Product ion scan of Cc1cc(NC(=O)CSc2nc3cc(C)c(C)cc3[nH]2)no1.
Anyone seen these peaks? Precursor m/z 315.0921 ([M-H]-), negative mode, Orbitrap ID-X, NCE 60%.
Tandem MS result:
189.0481:999[C10H9N2S-] 177.0482:179[C9H9N2S-] 145.0763:128[C9H9N2-] 97.0400:113[C4H5N2O-] 217.0429:83[C11H9N2OS-] 176.0405:49[C9H8N2S-] 57.9752:22[CNS-]
